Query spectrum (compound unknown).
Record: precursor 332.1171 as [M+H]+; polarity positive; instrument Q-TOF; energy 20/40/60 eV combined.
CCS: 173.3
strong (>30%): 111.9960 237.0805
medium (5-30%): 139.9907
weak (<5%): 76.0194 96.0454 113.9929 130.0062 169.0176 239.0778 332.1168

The [M+H]+ assignment implies a neutral mass of 332.1171 - 1.0073 = 331.1098 Da.
Taking C17H18ClN3O2 from the 57 candidates at 10 ppm (+3.2 ppm error, RDBE 10).
Main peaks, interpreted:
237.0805 C12H14ClN2O+, loss of C5H5NO
139.9907 C6H3ClNO+, loss of C11H16N2O
111.9960 C5H3ClN+, loss of C12H16N2O2
Proposed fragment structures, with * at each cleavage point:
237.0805 *CC1CCN(C(=O)c2ccc(Cl)cn2)CC1
139.9907 *C(=O)c1ccc(Cl)cn1
111.9960 *c1ccc(Cl)cn1
Assigned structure O=C(c1ccc(Cl)cn1)N1CCC(COc2ccccn2)CC1; molecular formula C17H18ClN3O2.
